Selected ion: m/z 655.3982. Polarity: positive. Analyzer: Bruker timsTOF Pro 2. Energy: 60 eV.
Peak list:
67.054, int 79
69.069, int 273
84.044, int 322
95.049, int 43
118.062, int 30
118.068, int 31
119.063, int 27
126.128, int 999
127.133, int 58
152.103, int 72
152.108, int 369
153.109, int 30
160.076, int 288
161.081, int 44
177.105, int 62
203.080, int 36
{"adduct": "[2M+H]+", "neutral_mass": "327.1947", "formula": "C19H25N3O2", "smiles": "O=C1CC(CNC(=O)N(C2CCCC2)C2CC2)c2ccccc2N1"}
